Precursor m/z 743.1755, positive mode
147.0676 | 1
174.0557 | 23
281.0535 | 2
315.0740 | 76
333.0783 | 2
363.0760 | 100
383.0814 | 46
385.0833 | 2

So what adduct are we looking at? [2M+Na]+
Candidate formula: C18H14F2N2O4
Product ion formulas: 383.0814 C18H14F2N2NaO4+
Contained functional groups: amide; imide; benzene ring
Tentative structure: Cc1ccc2c(c1)C(=O)N(CC(=O)Nc1cccc(OC(F)F)c1)C2=O
Instrument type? Bruker timsTOF Pro 2
Which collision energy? 60 eV
CCS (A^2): 250.1
